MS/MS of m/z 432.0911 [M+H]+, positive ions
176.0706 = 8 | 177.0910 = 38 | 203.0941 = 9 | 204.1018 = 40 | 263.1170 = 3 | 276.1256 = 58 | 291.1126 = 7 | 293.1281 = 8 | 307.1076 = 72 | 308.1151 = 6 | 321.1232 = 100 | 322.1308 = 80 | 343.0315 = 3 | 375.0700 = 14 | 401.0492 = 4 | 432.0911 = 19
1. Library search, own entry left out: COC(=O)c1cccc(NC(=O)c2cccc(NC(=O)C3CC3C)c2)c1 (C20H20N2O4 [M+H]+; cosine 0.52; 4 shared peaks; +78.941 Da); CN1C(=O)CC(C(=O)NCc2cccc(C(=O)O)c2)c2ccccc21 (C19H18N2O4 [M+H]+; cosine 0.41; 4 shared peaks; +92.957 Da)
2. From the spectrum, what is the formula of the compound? C20H22BrN3O3
3. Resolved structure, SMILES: CNC(=O)N1N=C(c2ccc(Br)cc2)c2cc(OC)c(OC)cc2CC1C
4. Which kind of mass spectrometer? Orbitrap ID-X
5. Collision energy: 30% (normalized)
